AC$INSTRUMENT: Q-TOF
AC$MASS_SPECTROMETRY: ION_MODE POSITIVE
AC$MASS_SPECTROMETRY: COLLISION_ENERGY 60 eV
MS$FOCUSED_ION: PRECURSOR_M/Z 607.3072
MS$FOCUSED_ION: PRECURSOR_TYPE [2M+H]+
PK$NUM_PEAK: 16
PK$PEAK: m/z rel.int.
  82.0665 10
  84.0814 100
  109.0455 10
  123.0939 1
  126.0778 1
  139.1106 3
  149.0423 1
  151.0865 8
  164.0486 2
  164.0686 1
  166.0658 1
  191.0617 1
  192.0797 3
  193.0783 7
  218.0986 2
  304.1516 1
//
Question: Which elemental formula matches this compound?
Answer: C15H18FN5O
Question: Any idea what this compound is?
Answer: N-[(2-fluorophenyl)methyl]-1-(piperidin-4-yl)-1H-1,2,3-triazole-4-carboxamide
Question: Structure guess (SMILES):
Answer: O=C(NCc1ccccc1F)c1cn(C2CCNCC2)nn1
